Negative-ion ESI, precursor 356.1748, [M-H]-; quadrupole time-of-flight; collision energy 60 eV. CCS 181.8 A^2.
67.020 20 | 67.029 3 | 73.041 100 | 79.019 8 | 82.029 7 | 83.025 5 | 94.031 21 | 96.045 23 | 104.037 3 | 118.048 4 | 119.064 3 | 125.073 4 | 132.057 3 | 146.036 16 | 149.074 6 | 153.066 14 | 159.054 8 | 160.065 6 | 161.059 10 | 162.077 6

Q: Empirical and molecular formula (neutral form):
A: C18H23N5O3
Q: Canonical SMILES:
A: Cn1nccc1C1C(NCC(=O)NCc2ccco2)CC(=O)N1C1CC1
